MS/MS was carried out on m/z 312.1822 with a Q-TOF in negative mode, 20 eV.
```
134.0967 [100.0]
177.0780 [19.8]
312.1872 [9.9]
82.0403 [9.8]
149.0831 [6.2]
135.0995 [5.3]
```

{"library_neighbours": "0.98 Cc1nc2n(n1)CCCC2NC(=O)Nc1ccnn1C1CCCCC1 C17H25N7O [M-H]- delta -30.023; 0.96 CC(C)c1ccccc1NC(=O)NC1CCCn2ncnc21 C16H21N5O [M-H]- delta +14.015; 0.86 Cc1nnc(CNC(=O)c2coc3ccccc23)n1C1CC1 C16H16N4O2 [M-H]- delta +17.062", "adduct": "[M-H]-", "candidate_formulas": "C13H28FNO6 (-1.9 ppm), C17H23N5O (-2.5 ppm), C11H28ClN5O3 (+4.5 ppm); 18 CHNOPSFCl formulas within 10 ppm", "formula": "C17H23N5O", "groups": "urea; benzene ring", "smiles": "CCCc1ccc(NC(=O)NC2CCCn3nc(C)nc32)cc1"}
